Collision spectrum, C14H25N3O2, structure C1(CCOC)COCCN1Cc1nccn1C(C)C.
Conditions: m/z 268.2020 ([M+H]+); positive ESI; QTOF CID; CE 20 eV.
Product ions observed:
strong (>30%): 123.0921 [C7H11N2+] 268.2025 [C14H26N3O2+]
medium (5-30%): 81.0451 [C4H5N2+] 100.0760 [C5H10NO+] 158.1179 [C8H16NO2+]
CCS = 161.2
